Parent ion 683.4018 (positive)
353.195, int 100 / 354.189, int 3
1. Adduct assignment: [2M+Na]+
2. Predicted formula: C18H26N4O2
3. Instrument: Bruker timsTOF Pro 2
4. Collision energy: 40 eV
5. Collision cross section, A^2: 267.8
